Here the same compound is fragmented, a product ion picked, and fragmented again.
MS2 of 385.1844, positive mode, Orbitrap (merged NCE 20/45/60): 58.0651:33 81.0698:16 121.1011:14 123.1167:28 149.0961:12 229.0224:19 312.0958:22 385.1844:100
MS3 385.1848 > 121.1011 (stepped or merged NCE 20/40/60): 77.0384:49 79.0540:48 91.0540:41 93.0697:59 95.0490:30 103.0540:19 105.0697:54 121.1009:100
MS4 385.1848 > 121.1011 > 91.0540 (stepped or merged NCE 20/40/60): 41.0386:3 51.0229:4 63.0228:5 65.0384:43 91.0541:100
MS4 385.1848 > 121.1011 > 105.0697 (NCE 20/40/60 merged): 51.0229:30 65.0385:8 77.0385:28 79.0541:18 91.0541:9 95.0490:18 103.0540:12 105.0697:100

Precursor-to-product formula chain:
C19H34BrN2O+ -(C10H21BrN2O)-> C9H13+ -(C2H6)-> C7H7+
C19H34BrN2O+ -(C10H21BrN2O)-> C9H13+ -(CH4)-> C8H9+
- What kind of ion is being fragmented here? [M+H]+
- From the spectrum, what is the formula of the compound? C19H33BrN2O
- Suggested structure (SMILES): CC1(C)CC(NC(=O)C23CCC(C)(C2Br)C3(C)C)CC(C)(C)N1
